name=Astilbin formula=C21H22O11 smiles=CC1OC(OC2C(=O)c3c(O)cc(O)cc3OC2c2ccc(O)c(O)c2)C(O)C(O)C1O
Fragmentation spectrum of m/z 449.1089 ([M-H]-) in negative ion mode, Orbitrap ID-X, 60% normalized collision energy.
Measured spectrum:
peak	mass	RelativeIntensity	Ion
1	152.012	785	C7H4O4-
2	151.040	502	C8H7O3-
3	151.004	999	C7H3O4-
4	150.032	605	C8H6O3-
5	125.024	529	C6H5O3-
6	123.045	289	C7H7O2-
7	107.014	711	C6H3O2-
8	65.003	521	C4HO-
